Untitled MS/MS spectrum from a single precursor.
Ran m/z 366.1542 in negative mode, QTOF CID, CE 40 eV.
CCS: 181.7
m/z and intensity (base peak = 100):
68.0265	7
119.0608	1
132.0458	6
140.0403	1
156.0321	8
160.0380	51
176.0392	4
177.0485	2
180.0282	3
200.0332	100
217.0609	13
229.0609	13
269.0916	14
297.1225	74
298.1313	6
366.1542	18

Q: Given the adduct [M-H]-, what is the neutral mass? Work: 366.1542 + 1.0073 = 367.1615 Da.
62 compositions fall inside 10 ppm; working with C17H20F3N5O (-1.4 ppm; RDBE 9).
Annotated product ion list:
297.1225 C15H16F3N2O-, loss of C2H3N3
269.0916 C13H12F3N2O-, loss of C4H7N3
229.0609 C10H8F3N2O-, loss of C7H11N3
217.0609 C9H8F3N2O-, loss of C8H11N3
200.0332 C9H5F3NO-, loss of C8H14N4
160.0380 C7H5F3N-, loss of C10H14N4O
68.0265 C2H2N3-, loss of C15H17F3N2O
Observed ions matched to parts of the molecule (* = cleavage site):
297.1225 *CC1CCN(CC(=O)Nc2ccccc2C(F)(F)F)CC1
269.0916 *CCN(CC*)CC(=O)Nc1ccccc1C(F)(F)F
217.0609 *N(*)CC(=O)Nc1ccccc1C(F)(F)F
200.0332 *CC(=O)Nc1ccccc1C(F)(F)F
Note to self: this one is O=C(CN1CCC(Cn2ccnn2)CC1)Nc1ccccc1C(F)(F)F, C17H20F3N5O.
